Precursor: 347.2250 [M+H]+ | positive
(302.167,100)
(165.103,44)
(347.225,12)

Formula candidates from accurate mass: C19H27FN4O (+2.4 ppm), C13H29F3N4O3 (-4.2 ppm), C22H26N4 (+5.7 ppm), C18H31FO5 (+6.3 ppm), C18H35ClN2S (-9.3 ppm); 22 CHNOPSFCl formulas within 10 ppm. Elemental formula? C19H27FN4O. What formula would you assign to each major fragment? 302.167 C17H21FN3O+, 165.103 C9H13N2O+. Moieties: amide; tertiary amine; benzene ring; pyrazole; aryl fluoride. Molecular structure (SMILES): C(NC(=O)c1cn(C)nc1C(C)(C)C)C(c1ccc(F)cc1)N(C)C. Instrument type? Bruker timsTOF Pro 2. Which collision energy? 20 eV. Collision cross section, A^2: 189.9.
